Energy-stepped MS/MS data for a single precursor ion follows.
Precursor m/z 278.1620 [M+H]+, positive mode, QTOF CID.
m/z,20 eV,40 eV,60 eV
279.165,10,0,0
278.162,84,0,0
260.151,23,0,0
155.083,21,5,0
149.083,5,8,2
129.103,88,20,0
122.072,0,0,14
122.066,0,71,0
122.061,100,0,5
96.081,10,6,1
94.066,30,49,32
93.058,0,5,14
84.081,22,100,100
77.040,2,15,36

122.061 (C7H8NO+) dominates at low energy and 84.081 (C5H10N+) at high energy.
Question: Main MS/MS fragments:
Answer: 260.151 C13H18N5O+, 155.083 C7H11N2O2+, 129.103 C6H13N2O+, 122.072 C6H8N3+, 122.061 C7H8NO+, 94.066 C6H8N+, 93.058 C6H7N+, 84.081 C5H10N+
Question: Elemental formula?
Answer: C13H19N5O2
Question: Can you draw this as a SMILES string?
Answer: O=C(NC1CCCCNC1=O)C1CCc2[nH]nnc2C1
